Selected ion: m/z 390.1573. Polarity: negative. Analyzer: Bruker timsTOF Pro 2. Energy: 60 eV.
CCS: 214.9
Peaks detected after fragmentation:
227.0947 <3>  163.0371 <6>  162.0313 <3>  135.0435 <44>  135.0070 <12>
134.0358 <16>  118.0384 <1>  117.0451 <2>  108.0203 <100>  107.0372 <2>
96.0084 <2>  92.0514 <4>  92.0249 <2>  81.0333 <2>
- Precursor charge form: [M-H]-
- So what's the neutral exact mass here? 391.1644
- Which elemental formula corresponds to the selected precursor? C21H20N5O3-
- Note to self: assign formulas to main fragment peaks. 162.0313 C7H4N3O2-, 135.0435 C8H7O2-, 134.0358 C6H4N3O-, 108.0203 C4H2N3O-, 92.0514 C6H6N-
- m/z 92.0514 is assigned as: C6H6N-
- Identify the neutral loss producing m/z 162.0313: C14H16N2O
- Formula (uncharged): C21H21N5O3
- Rings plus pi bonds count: 14
- What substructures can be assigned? amide; lactam; methoxy; benzene ring; pyridine; pyrazole
- What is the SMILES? COc1ccccc1N1CC(C(=O)Nc2cnn(Cc3ccncc3)c2)CC1=O
